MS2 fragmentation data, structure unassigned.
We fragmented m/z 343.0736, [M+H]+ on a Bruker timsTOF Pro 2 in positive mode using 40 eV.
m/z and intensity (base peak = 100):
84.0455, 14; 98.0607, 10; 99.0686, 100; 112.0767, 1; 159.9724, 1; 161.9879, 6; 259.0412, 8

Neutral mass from [M+H]+: 343.0736 - 1.0073 = 342.0663 Da.
Elemental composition C14H16Cl2N4O2 (+3.8 ppm, RDBE 8), picked from 114 formulas within 10 ppm.
Fragment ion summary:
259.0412 C11H13Cl2N2O+, loss of C3H4N2O
161.9879 C6H6Cl2N+, loss of C8H11N3O2
98.0607 C5H8NO+, loss of C9H9Cl2N3O
84.0455 C4H6NO+, loss of C10H11Cl2N3O
These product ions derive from Cc1noc(C2C(C)OCCN2Cc2ncc(Cl)cc2Cl)n1, molecular formula C14H16Cl2N4O2.
